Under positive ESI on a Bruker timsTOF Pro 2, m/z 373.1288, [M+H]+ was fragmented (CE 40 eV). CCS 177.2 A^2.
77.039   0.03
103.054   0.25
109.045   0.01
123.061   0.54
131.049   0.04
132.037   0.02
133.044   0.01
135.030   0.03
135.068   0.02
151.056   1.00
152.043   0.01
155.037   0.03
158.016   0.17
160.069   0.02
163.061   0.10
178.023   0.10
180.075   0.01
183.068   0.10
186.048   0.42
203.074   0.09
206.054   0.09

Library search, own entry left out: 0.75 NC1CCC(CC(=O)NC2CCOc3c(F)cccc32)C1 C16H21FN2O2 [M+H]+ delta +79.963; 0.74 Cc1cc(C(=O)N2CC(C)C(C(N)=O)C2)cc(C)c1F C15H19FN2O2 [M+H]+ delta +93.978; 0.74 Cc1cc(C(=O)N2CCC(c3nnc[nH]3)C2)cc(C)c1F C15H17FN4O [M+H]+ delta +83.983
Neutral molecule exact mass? 372.1209
Deduce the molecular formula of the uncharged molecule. C16H16F4N4O2
Which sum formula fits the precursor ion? C16H17F4N4O2+
What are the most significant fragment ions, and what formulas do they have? 203.074 C7H9F2N4O+, 183.068 C7H8FN4O+, 178.023 C5H3F3N3O+, 163.061 C7H7N4O+, 158.016 C5H2F2N3O+, 151.056 C9H8FO+, 123.061 C8H8F+, 103.054 C8H7+
Key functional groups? urea; benzene ring; pyrazole; trifluoromethyl; aryl fluoride
Structure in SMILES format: CCn1ncc(NC(=O)NC2CCOc3c(F)cccc32)c1C(F)(F)F
